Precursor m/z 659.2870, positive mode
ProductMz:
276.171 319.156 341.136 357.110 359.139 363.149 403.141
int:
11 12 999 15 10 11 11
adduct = [2M+Na]+
neutral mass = 318.1481
formula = C19H18N4O
fragments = 341.136 C19H18N4NaO+
instrument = Bruker timsTOF Pro 2
collision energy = stepped 20/40/60 eV
ccs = 264.4
